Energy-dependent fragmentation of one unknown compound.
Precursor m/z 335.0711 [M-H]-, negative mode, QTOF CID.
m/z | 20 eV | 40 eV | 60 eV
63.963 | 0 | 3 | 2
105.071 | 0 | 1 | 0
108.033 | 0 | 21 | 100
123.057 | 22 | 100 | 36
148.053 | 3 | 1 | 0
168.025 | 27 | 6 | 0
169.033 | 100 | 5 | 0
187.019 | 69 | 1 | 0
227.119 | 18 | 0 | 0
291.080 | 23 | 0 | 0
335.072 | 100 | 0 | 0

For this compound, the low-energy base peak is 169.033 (C8H9O2S-) and the high-energy base peak is 108.033 (C5H4N2O-).
{"fragments": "291.080 C14H15N2O3S-; 187.019 C6H7N2O3S-; 169.033 C8H9O2S-; 168.025 C8H8O2S-; 123.057 C6H7N2O-; 108.033 C5H4N2O-", "formula": "C15H16N2O5S", "smiles": "c1cc(=O)n(C)cc1NS(=O)(=O)c1cc(C(=O)O)c(C)cc1C"}
